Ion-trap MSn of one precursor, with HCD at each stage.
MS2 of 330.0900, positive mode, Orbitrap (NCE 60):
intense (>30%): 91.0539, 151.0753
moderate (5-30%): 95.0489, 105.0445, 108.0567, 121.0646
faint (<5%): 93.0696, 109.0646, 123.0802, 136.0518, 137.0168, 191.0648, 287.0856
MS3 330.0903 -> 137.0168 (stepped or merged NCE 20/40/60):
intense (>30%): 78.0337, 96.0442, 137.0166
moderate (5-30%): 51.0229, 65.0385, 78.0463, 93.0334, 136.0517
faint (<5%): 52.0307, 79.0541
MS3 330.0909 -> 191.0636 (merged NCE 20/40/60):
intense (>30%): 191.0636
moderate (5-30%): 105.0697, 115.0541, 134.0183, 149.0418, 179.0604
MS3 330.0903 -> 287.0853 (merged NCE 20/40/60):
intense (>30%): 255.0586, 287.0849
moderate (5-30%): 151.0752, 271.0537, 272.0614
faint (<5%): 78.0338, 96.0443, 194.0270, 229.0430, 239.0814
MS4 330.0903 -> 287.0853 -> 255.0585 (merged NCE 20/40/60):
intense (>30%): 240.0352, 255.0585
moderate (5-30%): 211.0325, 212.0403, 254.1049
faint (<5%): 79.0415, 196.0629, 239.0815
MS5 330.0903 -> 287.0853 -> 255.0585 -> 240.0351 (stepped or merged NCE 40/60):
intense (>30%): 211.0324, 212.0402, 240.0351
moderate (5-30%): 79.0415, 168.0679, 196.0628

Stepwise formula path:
C16H16N3O3S+ -(CHNO)-> C15H15N2O2S+ -(CH4O)-> C14H11N2OS+ -(CH3)-> C13H8N2OS+
Question: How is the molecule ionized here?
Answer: [M+H]+
Question: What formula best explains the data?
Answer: C16H15N3O3S
Question: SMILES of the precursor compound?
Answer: COc1cc(CSc2nc(=O)n3ccccc3n2)cc(OC)c1
